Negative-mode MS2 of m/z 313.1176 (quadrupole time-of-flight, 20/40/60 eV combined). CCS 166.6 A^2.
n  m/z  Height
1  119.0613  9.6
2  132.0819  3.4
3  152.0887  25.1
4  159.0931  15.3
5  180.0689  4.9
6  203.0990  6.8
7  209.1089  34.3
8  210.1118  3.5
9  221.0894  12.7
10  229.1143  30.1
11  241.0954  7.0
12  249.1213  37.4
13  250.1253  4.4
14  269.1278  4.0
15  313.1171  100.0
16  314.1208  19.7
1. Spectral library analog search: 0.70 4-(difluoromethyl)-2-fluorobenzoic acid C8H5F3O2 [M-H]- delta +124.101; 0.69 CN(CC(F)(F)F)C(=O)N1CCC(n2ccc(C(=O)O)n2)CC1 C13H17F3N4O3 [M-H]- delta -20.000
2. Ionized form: [M-H]-
3. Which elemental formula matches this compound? C15H17F3N2O2
4. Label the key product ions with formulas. 249.1213 C14H15F2N2-, 229.1143 C14H14FN2-, 209.1089 C14H13N2-
5. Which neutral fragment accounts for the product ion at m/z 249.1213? CHFO2
6. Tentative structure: O=C(O)c1cccnc1N1CCC(C(F)(F)F)C2(CCC2)C1
7. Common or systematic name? 2-[9-(trifluoromethyl)-6-azaspiro[3.5]nonan-6-yl]pyridine-3-carboxylic acid
